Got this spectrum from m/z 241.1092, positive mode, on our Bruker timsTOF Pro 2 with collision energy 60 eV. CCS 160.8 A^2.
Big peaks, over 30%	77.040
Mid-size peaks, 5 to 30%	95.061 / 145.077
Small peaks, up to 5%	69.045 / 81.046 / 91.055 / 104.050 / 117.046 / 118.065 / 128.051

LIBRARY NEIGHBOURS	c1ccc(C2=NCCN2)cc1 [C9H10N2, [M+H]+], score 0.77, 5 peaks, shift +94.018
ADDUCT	[M+H]+
FORMULA	C13H12N4O
FRAGMENTS	145.077 C9H9N2+, 95.061 C5H7N2+, 77.040 C6H5+, 69.045 C3H5N2+
DIAGNOSTIC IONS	77.040 = phenyl
RDBE	10
SMILES	CC(c1nc(-c2ccccc2)no1)n1ccnc1
